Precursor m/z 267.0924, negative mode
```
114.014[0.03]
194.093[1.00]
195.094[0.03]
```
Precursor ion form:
[M-H]-
Monoisotopic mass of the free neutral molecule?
268.0994
Formula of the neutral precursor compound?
C11H16N4O2S
Formula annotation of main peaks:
114.014 C3H4N3S-
What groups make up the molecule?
amide, lactam
SMILES:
Cc1nnc(NC(=O)CN2CCCCCC2=O)s1
Which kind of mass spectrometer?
Bruker timsTOF Pro 2
Collision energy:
40 eV
Collision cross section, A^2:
233.4
